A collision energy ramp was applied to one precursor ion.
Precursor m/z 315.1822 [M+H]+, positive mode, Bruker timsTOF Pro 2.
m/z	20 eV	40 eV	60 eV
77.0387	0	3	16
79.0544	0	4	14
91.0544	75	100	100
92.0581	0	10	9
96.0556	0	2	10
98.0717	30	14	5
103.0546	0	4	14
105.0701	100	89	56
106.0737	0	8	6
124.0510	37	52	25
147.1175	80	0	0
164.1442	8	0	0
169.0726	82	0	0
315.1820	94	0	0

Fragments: 169.0726 C6H9N4O2+, 147.1175 C11H15+, 124.0510 C5H6N3O+, 105.0701 C8H9+, 103.0546 C8H7+, 98.0717 C4H8N3+, 79.0544 C6H7+, 77.0387 C6H5+
Formula: C17H22N4O2
Smiles: CC(NC(=O)C(=O)Nc1ccn(C)n1)C(C)(C)c1ccccc1
